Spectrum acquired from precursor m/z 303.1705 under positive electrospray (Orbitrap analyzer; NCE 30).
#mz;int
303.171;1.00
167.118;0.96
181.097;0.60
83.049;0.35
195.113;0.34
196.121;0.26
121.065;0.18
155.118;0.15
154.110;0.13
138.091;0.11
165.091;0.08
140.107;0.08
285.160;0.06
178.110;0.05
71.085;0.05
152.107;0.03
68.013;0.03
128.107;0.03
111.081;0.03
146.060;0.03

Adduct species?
[M+H]+
What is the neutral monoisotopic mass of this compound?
302.1630
Determine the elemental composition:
C17H22N2O3
Give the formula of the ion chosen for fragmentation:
C17H23N2O3+
Determine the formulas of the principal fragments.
181.097 C9H13N2O2+, 167.118 C9H15N2O+, 83.049 C5H7O+
Inferred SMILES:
Cc1ccccc1OCC(=O)NN=C1CC(=O)CC(C)(C)C1
